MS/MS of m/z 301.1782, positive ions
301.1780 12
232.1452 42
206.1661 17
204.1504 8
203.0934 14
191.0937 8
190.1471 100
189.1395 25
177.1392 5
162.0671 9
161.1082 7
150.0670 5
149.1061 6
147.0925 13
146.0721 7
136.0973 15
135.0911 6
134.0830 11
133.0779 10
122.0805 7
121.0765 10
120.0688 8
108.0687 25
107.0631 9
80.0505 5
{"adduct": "[M+H]+", "formula": "C15H20N6O", "smiles": "c1(N2CCCCCC2)cc(CNC(=O)c2c[nH]nn2)ccn1", "instrument": "Bruker timsTOF Pro 2", "collision_energy": "40 eV", "ccs": "175.4"}
